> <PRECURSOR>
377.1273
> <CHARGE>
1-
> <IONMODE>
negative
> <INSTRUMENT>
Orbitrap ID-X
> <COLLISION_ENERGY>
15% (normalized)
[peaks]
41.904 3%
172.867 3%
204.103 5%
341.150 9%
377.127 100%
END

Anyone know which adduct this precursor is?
[M+Cl]-
Formula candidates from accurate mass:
C19H22N2O4 (-0.2 ppm), C10H24FN6O4P (-0.5 ppm), C19H28ClFS (-1.5 ppm), C13H23N6O3P (+2.8 ppm), C14H25F3N2O2S (-2.9 ppm); 29 CHNOPSFCl formulas within 5 ppm
Which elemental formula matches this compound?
C19H22N2O4
Double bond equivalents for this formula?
10
Annotated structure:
CC(O)(CCc1ccccc1)CNC(=O)Nc1ccc2c(c1)OCO2
